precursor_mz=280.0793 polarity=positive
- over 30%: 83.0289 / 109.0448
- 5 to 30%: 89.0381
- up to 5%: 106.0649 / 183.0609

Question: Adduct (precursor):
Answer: [M+H]+
Question: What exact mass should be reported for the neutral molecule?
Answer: 279.0729
Question: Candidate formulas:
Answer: C14H14FNO2S (-3.2 ppm), C14H11F2NO3 (+4.7 ppm), C8H14ClN5O4 (-5.0 ppm), C12H13F4NS (+5.5 ppm), C11H18ClNO3S (+8.7 ppm); 33 CHNOPSFCl formulas within 10 ppm
Question: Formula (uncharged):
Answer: C14H14FNO2S
Question: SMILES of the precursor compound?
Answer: CS(=O)(=O)c1cccc(NCc2cccc(F)c2)c1
Question: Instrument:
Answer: Bruker timsTOF Pro 2
Question: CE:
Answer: 60 eV
Question: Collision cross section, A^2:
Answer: 166.9
